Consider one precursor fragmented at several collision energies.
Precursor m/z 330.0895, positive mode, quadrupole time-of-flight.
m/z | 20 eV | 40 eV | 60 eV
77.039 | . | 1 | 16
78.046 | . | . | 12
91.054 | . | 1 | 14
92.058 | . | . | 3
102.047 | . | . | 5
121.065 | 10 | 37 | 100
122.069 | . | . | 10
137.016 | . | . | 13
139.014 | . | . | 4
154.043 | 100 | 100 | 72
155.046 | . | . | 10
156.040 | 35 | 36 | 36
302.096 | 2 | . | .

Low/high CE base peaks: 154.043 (C8H9ClN+) / 121.065 (C8H9O+).
adduct	[M+H-NH3]+
fragments	154.043 C8H9ClN+; 137.016 C8H6Cl+; 121.065 C8H9O+; 91.054 C7H7+; 78.046 C6H6+; 77.039 C6H5+
formula	C18H19ClN2O3
smiles	NC(=O)C(C)(NC(=O)Cc1ccc(OC)cc1)c1cccc(Cl)c1
name	2-(3-chlorophenyl)-2-[2-(4-methoxyphenyl)acetamido]propanamide
